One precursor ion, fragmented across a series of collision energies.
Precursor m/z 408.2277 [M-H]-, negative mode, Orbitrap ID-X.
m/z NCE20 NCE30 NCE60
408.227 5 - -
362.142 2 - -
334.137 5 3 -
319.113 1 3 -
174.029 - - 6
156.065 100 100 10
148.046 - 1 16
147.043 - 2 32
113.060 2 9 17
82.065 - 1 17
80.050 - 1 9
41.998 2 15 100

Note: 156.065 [C7H10NO3-] is the top peak at low CE, replaced by 41.998 [CNO-] once the energy is high.
- Major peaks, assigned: 156.065 C7H10NO3-, 113.060 C6H9O2-, 82.065 C5H8N-, 41.998 CNO-
- Neutral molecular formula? C24H31N3O3
- Structure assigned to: rac-(2S,3R)-2-[(4-benzhydrylpiperazine-1-carbonyl)amino]-3-methyl-pentanoic acid
- Any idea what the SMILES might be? CCC(C)C(NC(=O)N1CCN(C(c2ccccc2)c2ccccc2)CC1)C(=O)O
